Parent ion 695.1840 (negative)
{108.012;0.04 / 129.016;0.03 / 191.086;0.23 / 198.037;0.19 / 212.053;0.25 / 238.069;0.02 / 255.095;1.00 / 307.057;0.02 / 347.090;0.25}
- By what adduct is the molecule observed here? [2M-H]-
- What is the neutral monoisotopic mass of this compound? 348.0955
- Which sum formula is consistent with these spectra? C14H18F2N2O4S
- Major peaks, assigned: 255.095 C12H13F2N2O2-; 212.053 C10H8F2NO2-; 191.086 C7H15N2O2S-
- Can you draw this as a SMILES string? CCS(=O)(=O)N1CCN(C(=O)c2cc(F)cc(F)c2O)C(C)C1
- Instrument: Bruker timsTOF Pro 2
- CE: 60 eV
- CCS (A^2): 237.5
